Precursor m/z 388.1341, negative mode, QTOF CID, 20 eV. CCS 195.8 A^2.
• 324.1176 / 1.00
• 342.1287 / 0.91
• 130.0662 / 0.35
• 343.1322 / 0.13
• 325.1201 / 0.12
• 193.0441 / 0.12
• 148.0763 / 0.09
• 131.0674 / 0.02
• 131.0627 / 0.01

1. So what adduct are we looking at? [M+HCOO]-
2. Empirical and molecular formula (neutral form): C18H21N3O2S
3. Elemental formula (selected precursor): C19H22N3O4S-
4. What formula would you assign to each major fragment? 342.1287 C18H20N3O2S-; 324.1176 C18H18N3OS-; 130.0662 C9H8N-
5. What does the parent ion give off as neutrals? CH2O2 (formic acid from the adduct) to 342.1287
6. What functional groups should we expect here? alcohol, urea, benzene ring, thiazole
7. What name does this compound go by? 1-[(1R,2S)-2-hydroxy-2,3-dihydro-1H-inden-1-yl]-3-(2-methyl-4,5,6,7-tetrahydro-1,3-benzothiazol-7-yl)urea
8. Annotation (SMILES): Cc1nc2c(s1)C(NC(=O)NC1c3ccccc3CC1O)CCC2
